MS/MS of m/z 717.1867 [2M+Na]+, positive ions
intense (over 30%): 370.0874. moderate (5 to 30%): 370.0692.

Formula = C15H16F3NO5
Precursor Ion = C30H32F6N2NaO10+
Instrument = Bruker timsTOF Pro 2
Collision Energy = 40 eV
Ccs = 248.6
